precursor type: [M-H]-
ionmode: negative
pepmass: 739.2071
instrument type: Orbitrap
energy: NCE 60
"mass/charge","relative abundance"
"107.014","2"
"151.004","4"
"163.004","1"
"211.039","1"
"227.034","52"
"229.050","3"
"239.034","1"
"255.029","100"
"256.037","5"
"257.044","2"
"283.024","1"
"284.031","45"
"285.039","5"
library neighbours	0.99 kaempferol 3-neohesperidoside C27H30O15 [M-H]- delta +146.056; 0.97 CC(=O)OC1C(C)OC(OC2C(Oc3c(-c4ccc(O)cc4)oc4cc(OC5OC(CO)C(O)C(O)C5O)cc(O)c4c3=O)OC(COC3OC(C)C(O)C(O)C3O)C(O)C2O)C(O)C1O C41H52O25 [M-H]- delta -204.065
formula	C33H40O19
fragments	284.031 C15H8O6-, 256.037 C14H8O5-, 255.029 C14H7O5-
diagnostic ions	151.004 = flavonoid A-ring RDA ion (1,3A-)
class	Phenylpropanoids and polyketides > Flavonoids > Flavonoid glycosides
np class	Shikimates and Phenylpropanoids; Flavonoids; Flavonols
smiles	CC1OC(OCC2OC(Oc3c(-c4ccc(O)cc4)oc4cc(O)cc(O)c4c3=O)C(OC3OC(C)C(O)C(O)C3O)C(O)C2O)C(O)C(O)C1O
name	Clitorin
